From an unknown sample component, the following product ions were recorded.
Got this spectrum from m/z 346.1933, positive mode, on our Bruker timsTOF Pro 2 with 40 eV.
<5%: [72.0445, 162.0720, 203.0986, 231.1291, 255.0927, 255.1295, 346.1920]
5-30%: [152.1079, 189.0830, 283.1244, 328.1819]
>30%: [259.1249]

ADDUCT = [M+H]+
FORMULA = C19H24FN3O2
SMILES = Cc1cc(N2CCCC(O)(CC(=O)N(C)C)C2)c2cc(F)ccc2n1
